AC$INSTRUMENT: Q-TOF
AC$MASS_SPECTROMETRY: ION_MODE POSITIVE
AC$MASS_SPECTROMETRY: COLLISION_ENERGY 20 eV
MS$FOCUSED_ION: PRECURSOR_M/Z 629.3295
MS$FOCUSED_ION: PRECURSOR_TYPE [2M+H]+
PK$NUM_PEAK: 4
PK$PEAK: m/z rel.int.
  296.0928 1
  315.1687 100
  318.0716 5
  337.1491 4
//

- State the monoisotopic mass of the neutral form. 314.1606
- Give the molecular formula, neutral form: C16H21F3N2O
